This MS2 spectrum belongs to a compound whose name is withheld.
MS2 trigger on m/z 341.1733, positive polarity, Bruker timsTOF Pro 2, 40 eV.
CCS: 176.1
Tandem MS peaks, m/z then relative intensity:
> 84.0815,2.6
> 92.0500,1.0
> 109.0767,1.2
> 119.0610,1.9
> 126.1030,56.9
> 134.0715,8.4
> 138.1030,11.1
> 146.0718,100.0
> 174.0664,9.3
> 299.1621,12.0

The [M+H]+ assignment implies a neutral mass of 341.1733 - 1.0073 = 340.1660 Da.
45 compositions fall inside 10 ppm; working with C17H20N6O2 (+3.7 ppm; RDBE 11).
Product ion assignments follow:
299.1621 C15H19N6O+, loss of ketene (C2H2O)
174.0664 C9H8N3O+, loss of C8H13N3O
146.0718 C8H8N3+, loss of C9H13N3O2
138.1030 C7H12N3+, loss of C10H9N3O2
126.1030 C6H12N3+, loss of C11H9N3O2
Taken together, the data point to CC(=O)N1CCCC(c2noc(Cn3ncc4cc(C)cnc43)n2)C1 (C17H20N6O2).
